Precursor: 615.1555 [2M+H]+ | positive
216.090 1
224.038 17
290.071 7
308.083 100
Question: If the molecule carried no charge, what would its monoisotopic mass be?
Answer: 307.0739
Question: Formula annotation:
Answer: C12H13N5O3S
Question: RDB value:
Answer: 9
Question: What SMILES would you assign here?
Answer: O=C(Nc1nnc[nH]1)c1cccc(N2CCCS2(=O)=O)c1
Question: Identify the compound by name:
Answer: 3-(1,1-dioxo-1lambda6,2-thiazolidin-2-yl)-N-(4H-1,2,4-triazol-3-yl)benzamide
Question: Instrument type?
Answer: Bruker timsTOF Pro 2
Question: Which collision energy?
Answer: 40 eV
Question: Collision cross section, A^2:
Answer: 229.4
